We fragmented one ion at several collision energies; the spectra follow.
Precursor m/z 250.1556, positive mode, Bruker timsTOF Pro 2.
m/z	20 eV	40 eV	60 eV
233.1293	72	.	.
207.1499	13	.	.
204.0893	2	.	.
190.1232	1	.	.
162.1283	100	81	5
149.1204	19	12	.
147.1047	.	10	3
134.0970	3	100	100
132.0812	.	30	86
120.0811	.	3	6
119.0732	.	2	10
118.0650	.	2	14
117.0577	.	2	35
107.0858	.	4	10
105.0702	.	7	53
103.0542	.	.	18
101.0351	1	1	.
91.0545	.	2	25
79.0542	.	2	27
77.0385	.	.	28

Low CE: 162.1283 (C11H16N+) most intense. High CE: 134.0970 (C9H12N+) most intense.
{"adduct": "[M+H]+", "fragments": "233.1293 C13H17N2O2+, 207.1499 C12H19N2O+, 162.1283 C11H16N+, 149.1204 C10H15N+, 147.1047 C10H13N+, 134.0970 C9H12N+, 132.0812 C9H10N+, 118.0650 C8H8N+", "formula": "C13H19N3O2", "smiles": "CCN(CC(=O)NC(N)=O)c1ccc(C)cc1C", "name": "{2-[(2,4-dimethylphenyl)(ethyl)amino]acetyl}urea"}
